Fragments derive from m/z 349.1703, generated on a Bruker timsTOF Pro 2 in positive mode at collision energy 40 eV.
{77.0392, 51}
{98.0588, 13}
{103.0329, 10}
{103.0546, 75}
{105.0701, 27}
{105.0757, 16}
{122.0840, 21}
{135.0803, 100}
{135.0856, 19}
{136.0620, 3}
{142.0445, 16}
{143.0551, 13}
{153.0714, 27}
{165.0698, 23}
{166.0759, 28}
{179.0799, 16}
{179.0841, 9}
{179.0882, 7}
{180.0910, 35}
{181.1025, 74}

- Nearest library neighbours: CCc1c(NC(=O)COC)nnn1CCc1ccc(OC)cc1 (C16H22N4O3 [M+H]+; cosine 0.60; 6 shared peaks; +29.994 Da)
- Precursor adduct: [M+H]+
- Formula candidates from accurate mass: C10H24N10S2 (+1.0 ppm), C17H30ClO3P (+2.6 ppm), C17H24N4O2S (+2.9 ppm); 55 CHNOPSFCl formulas within 10 ppm
- Best-fit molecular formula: C17H24N4O2S
- Major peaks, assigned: 142.0445 C5H8N3S+; 135.0803 C9H11O+; 105.0701 C8H9+; 103.0546 C8H7+; 103.0329 C3H7N2S+; 77.0392 C6H5+
- Characteristic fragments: 77.0392 = phenyl
- Substructures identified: methoxy, tertiary amine, benzene ring, piperazine
- Propose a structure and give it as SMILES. COCc1nsc(N2CCN(C(C)c3cccc(OC)c3)CC2)n1
- Compound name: 1-[3-(methoxymethyl)-1,2,4-thiadiazol-5-yl]-4-[1-(3-methoxyphenyl)ethyl]piperazine
